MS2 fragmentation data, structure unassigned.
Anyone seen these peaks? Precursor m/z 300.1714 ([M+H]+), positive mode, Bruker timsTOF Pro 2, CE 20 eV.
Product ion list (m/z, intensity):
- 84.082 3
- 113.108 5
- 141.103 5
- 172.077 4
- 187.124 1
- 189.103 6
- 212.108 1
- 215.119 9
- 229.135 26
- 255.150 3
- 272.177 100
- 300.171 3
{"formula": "C17H21N3O2", "groups": "lactam; tertiary amine; benzene ring; piperazine", "smiles": "CCC1C(=O)NCCN1Cc1cc(-c2ccc(C)cc2)no1"}
